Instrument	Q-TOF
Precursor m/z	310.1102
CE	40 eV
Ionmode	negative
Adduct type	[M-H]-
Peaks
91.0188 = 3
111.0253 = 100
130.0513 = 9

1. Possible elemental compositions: C15H18FNO5 (+1.8 ppm), C10H22ClN5O2S (-2.6 ppm), C8H16ClF2N9 (-3.4 ppm); 39 CHNOPSFCl formulas within 10 ppm
2. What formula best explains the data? C15H18FNO5
3. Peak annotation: 130.0513 C5H8NO3-; 111.0253 C6H4FO-
4. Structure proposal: C1CN(C(=O)CCCOc2ccccc2F)C(C(=O)O)CO1
